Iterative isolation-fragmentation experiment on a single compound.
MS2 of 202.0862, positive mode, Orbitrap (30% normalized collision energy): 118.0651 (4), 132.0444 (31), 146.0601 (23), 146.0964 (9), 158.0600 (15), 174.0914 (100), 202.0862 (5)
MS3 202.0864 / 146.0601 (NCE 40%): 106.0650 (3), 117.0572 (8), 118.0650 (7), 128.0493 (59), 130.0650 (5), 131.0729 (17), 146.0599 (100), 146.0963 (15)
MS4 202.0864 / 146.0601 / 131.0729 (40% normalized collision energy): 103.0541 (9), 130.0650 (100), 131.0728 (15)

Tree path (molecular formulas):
C12H12NO2+, minus C3H4O gives C9H8NO+
- PRECURSOR_TYPE: [M+H-H2O]+
- What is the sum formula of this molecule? C12H13NO3
- Please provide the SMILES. O=C(O)CCC1Cc2ccccc2NC1=O
